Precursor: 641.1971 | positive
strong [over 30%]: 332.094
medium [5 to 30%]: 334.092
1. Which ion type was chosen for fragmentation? [2M+Na]+
2. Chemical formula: C15H17ClFN3O
3. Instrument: Bruker timsTOF Pro 2
4. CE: 60 eV
5. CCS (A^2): 259.3
